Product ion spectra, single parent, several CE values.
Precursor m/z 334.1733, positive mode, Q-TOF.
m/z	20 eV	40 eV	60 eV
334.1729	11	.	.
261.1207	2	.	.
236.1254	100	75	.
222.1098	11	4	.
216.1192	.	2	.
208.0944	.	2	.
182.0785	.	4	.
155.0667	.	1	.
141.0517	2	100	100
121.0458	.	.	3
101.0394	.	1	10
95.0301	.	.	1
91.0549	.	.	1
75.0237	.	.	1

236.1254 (C14H16F2N+) is most intense at low collision energy but is overtaken by 141.0517 (C8H7F2+) at high collision energy.
Q: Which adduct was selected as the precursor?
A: [M+H]+
Q: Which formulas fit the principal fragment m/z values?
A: 236.1254 C14H16F2N+, 222.1098 C13H14F2N+, 141.0517 C8H7F2+
Q: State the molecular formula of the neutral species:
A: C18H21F2N3O
Q: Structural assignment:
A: o1c(CC)nnc1C12CCC1CCN2Cc1c(F)ccc(C)c1F
